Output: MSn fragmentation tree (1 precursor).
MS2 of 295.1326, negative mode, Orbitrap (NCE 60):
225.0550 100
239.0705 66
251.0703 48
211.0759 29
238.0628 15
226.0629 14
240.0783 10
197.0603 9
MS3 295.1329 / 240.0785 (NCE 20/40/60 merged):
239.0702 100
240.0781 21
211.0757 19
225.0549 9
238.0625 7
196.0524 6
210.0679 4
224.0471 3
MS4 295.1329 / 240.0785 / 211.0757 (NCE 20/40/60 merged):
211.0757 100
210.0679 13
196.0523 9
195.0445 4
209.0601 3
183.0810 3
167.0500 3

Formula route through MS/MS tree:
C19H19O3-, minus C4H7 gives C15H12O3-, minus CHO gives C14H11O2-
{"adduct": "[M-H]-", "formula": "C19H20O3", "class": "Organoheterocyclic compounds > Benzofurans > Dibenzofurans", "name": "3,9-dimethyl-8-(3-methylbut-2-enyl)dibenzouran-1,7-diol", "smiles": "CC(C)=CCc1c(O)cc2oc3cc(C)cc(O)c3c2c1C"}
